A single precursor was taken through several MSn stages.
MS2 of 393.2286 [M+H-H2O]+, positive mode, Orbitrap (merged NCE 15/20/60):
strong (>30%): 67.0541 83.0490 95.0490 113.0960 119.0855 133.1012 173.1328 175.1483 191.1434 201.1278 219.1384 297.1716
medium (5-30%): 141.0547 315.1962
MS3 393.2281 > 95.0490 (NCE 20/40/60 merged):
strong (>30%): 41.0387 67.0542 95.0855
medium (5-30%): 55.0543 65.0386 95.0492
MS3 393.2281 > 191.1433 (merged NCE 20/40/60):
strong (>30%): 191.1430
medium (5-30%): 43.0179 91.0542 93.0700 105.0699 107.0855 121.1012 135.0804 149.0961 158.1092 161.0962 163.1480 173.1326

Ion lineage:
C22H33O6+ -(C16H26O5)-> C6H7O+
C22H33O6+ -(C9H14O5)-> C13H19O+
Formula: C22H34O7
Name: forskolin
Smiles: C=CC1(C)CC(=O)C2(O)C(C)(O1)C(OC(C)=O)C(O)C1C(C)(C)CCC(O)C12C
